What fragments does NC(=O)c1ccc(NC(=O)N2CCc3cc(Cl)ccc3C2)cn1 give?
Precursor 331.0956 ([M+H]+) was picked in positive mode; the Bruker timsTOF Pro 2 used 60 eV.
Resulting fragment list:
| m/z | rel. int. |
|---|---|
| 91.0300 | 19 |
| 93.0455 | 26 |
| 103.0553 | 27 |
| 115.0552 | 56 |
| 116.0626 | 61 |
| 119.0249 | 100 |
| 120.0564 | 10 |
| 121.0405 | 43 |
| 130.0662 | 19 |
| 132.0576 | 8 |
| 137.0353 | 9 |
| 139.0320 | 18 |
| 140.0503 | 26 |
| 141.0579 | 42 |
| 148.0514 | 73 |
| 149.0160 | 9 |
| 151.0317 | 25 |
| 159.0686 | 47 |
| 176.0270 | 98 |
| 194.0378 | 13 |
Collision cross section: 185.4
